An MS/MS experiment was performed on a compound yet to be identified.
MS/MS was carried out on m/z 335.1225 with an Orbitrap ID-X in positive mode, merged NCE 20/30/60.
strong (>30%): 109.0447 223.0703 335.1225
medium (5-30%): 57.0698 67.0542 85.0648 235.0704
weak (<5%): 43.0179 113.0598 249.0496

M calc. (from [M+H]+): 335.1225 - 1.0073 = 334.1152 Da
36 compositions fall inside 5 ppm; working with C17H19FN2O2S (+0.3 ppm; RDBE 9).
Which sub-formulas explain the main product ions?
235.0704 C12H12FN2S+, loss of C5H8O2
223.0703 C11H12FN2S+, loss of C6H8O2
113.0598 C6H9O2+, loss of C11H11FN2S
109.0447 C7H6F+, loss of C10H14N2O2S; fluorobenzyl
85.0648 C5H9O+, loss of C12H11FN2OS
67.0542 C5H7+, loss of C12H13FN2O2S
57.0698 C4H9+, loss of C13H11FN2O2S; butyl cation
Substructures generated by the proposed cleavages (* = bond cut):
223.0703 *Nc1nc(C)c(Cc2ccc(F)cc2)s1
113.0598 *C(=O)C1CCCOC1
109.0447 *Cc1ccc(F)cc1
85.0648 *C1CCCOC1
Hence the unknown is Cc1nc(NC(=O)C2CCCOC2)sc1Cc1ccc(F)cc1, corresponding to C17H19FN2O2S.
